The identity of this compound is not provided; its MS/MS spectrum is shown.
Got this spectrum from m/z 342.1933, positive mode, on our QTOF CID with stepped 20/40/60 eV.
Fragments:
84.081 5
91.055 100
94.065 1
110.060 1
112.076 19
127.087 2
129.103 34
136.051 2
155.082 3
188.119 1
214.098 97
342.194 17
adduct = [M+H]+
formula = C18H23N5O2
smiles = N1(C(=O)Nc2cc(C)nn2Cc2ccccc2)CCC(C(N)=O)CC1
